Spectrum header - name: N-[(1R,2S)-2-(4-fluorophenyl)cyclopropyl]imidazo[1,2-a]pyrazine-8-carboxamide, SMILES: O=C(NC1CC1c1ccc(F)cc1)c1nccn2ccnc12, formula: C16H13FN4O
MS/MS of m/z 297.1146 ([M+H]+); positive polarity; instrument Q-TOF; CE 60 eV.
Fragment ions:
strong (>30%): 115.0552 109.0447 118.0399 133.0433 120.0553
medium (5-30%): 135.0619 91.0304 224.0601 184.0506 134.0510 105.0580 93.0461 66.0352 222.0600 171.0487 67.0293
Collision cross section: 168.2
